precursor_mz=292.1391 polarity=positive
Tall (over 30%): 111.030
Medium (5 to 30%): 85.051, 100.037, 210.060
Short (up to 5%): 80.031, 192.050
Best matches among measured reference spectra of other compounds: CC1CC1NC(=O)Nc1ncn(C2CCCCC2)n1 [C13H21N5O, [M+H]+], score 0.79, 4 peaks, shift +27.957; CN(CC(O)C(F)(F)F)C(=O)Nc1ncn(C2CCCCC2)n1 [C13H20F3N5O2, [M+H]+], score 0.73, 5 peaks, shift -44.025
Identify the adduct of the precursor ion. [M+H]+
Write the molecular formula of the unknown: C11H16F3N5O
What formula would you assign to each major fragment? 111.030 C3H3N4O+; 100.037 C2H5F3N+; 85.051 C2H5N4+
Which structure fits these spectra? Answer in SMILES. C(F)(F)(F)CNC(=O)Nc1ncn(C2CCCCC2)n1
Which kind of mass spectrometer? Bruker timsTOF Pro 2
Collision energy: 40 eV
Collision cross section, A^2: 168.2
